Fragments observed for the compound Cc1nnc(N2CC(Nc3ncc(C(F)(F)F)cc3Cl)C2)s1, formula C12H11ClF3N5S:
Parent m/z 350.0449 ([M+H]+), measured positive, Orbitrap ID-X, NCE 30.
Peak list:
154.0431 100 "C6H8N3S+", 235.0245 73 "C9H7ClF3N2+", 95.0602 51
350.0442 29 "C12H12ClF3N5S+", 54.0338 11 "C3H4N+", 42.0339 3 "C2H4N+"
113.0167 2 "C4H5N2S+"
